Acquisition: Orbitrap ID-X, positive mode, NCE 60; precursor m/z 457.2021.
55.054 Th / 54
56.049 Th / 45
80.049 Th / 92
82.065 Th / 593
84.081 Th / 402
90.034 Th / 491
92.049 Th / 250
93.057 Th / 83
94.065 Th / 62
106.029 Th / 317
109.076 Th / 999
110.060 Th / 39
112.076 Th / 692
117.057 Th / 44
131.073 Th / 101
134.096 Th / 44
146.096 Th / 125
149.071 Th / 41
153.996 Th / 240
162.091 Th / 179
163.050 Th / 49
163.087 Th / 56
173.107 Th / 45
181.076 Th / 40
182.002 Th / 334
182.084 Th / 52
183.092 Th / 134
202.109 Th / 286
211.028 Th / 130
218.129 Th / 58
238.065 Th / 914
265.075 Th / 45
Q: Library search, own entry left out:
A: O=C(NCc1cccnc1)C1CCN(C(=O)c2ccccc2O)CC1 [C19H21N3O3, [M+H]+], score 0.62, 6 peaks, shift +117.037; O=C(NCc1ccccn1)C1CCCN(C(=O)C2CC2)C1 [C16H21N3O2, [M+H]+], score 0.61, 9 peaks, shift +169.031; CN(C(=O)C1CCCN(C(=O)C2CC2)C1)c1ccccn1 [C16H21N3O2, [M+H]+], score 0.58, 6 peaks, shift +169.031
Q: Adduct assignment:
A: [M+H]+
Q: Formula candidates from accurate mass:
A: C22H28N6O3S (+1.0 ppm), C13H29ClN10O6 (-2.6 ppm), C17H35Cl2N6O2P (+2.6 ppm), C21H30ClF5N2O (-4.1 ppm); 103 CHNOPSFCl formulas within 5 ppm
Q: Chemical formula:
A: C22H28N6O3S
Q: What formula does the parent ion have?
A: C22H29N6O3S+
Q: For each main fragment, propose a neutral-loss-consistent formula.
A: 238.065 C10H12N3O2S+; 112.076 C6H10NO+; 109.076 C6H9N2+; 90.034 C6H4N+; 82.065 C5H8N+
Q: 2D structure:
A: CCC(C)n1nnc2cc(S(=O)(=O)N3CCC(C(=O)NCc4cccnc4)CC3)ccc21
Q: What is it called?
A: 1-{[1-(BUTAN-2-YL)-1H-1,2,3-BENZOTRIAZOL-5-YL]SULFONYL}-N-[(PYRIDIN-3-YL)METHYL]PIPERIDINE-4-CARBOXAMIDE
